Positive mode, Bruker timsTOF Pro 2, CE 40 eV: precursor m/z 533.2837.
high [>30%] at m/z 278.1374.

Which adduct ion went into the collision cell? [2M+Na]+. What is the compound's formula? C13H21NO4. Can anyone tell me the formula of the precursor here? C26H42N2NaO8+. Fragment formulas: 278.1374 C13H21NNaO4+.
